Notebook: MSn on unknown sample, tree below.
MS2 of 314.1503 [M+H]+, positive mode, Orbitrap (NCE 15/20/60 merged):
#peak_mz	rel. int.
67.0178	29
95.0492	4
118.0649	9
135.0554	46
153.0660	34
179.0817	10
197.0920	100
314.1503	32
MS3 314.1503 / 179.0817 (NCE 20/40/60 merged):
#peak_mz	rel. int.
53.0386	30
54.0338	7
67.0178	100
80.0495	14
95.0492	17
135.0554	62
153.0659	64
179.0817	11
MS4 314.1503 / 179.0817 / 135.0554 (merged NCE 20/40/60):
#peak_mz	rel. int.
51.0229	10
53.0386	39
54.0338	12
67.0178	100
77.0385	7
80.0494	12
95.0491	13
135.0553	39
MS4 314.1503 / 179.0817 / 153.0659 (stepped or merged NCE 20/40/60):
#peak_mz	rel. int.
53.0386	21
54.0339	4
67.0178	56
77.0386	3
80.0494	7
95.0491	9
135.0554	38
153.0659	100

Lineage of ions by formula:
C17H20N3O3+, minus C8H9NO gives C9H11N2O2+, minus C2H4O gives C7H7N2O+
C17H20N3O3+, minus C8H9NO gives C9H11N2O2+, minus C2H2 gives C7H9N2O2+
FORMULA	C17H19N3O3
SMILES	CC1Cc2c(C(=O)N3Cc4ccccc4CO3)n[nH]c2C(C)O1
